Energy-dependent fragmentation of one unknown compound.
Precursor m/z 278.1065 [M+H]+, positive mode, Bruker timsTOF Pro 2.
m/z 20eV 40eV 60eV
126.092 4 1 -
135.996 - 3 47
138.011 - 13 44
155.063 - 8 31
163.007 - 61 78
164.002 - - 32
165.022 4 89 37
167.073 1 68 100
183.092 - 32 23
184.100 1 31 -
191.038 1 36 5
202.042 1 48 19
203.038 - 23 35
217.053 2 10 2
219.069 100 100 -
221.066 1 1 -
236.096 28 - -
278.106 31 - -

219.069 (C12H12ClN2+) rules the low-energy spectrum, and 167.073 (C12H9N+) rules the high-energy one.
Q: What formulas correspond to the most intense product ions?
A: 236.096 C12H15ClN3+; 219.069 C12H12ClN2+; 217.053 C12H10ClN2+; 203.038 C11H8ClN2+; 202.042 C12H9ClN+; 191.038 C10H8ClN2+; 184.100 C12H12N2+; 183.092 C12H11N2+
Q: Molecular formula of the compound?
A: C14H16ClN3O
Q: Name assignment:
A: N-[1-(4-chloro-2-cyanophenyl)piperidin-4-yl]acetamide
Q: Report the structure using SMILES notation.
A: CC(=O)NC1CCN(c2ccc(Cl)cc2C#N)CC1
